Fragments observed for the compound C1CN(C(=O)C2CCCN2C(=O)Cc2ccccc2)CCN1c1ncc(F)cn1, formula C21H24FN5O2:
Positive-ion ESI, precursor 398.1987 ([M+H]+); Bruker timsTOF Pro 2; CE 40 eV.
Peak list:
216.1019 4
188.1078 16
183.1040 2
91.0546 19
70.0656 100
CCS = 182.6
